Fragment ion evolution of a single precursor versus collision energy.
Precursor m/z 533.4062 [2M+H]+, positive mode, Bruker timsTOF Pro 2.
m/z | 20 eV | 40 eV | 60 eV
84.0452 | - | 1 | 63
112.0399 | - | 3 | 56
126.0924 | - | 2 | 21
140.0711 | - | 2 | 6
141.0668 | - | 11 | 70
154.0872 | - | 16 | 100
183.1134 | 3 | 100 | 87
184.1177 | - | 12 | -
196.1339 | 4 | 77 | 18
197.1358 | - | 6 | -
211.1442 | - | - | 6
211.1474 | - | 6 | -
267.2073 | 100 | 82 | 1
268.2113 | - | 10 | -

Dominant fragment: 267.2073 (C15H27N2O2+) at low energy, 154.0872 (C8H12NO2+) at high energy.
- Which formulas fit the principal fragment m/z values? 267.2073 C15H27N2O2+; 196.1339 C11H18NO2+; 183.1134 C9H15N2O2+; 154.0872 C8H12NO2+; 141.0668 C6H9N2O2+; 126.0924 C7H12NO+; 112.0399 C5H6NO2+; 84.0452 C4H6NO+
- So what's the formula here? C15H26N2O2
- Inferred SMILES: CC(C)N1CC(C(=O)N2CC(C)(C)C2(C)C)CC1=O
